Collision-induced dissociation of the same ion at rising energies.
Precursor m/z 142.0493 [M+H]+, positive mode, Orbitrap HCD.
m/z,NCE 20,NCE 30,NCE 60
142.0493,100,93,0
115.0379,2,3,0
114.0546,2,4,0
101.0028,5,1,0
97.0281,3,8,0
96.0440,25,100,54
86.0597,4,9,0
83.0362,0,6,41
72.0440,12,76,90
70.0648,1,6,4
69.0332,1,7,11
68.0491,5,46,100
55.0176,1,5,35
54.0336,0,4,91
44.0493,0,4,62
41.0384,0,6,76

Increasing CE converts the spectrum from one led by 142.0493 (C6H8NO3+) to one led by 68.0491 (C4H6N+).
{"fragments": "96.0440 C5H6NO+, 83.0362 C4H5NO+, 68.0491 C4H6N+, 55.0176 C3H3O+, 54.0336 C3H4N+, 41.0384 C3H5+", "formula": "C6H7NO3", "smiles": "O=C(O)CCc1cnco1", "name": "3-(1,3-oxazol-5-yl)propanoic acid"}
